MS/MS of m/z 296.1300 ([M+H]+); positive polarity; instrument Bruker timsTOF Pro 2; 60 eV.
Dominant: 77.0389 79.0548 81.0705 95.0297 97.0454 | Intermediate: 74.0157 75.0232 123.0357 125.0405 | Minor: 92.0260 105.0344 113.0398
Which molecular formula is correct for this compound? C15H18FNO4
Can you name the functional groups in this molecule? carboxylic acid; amide; benzene ring; aryl fluoride
Structure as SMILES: O=C(COc1ccccc1F)NC1CCC(C(=O)O)CC1
